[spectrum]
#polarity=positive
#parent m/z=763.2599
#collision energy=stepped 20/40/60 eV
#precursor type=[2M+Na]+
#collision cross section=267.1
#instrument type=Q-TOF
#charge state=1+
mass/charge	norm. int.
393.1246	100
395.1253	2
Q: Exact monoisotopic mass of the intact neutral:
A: 370.1351
Q: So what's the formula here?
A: C20H22N2O3S
Q: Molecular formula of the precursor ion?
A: C40H44N4NaO6S2+
Q: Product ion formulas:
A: 393.1246 C20H22N2NaO3S+
